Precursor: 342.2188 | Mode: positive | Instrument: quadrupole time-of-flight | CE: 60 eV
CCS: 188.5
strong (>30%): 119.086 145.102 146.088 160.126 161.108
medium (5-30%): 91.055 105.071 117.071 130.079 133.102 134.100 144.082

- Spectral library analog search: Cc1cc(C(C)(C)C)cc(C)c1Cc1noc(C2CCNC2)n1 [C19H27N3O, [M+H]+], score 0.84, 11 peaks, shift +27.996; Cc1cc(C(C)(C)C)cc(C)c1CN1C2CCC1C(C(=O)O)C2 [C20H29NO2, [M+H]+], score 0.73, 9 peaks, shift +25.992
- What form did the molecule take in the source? [M+H]+
- Enter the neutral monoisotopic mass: 341.2103
- Which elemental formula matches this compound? C20H27N3O2
- What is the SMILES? CN1CC(c2nc(Cc3c(C)cc(C(C)(C)C)cc3C)no2)CC1=O
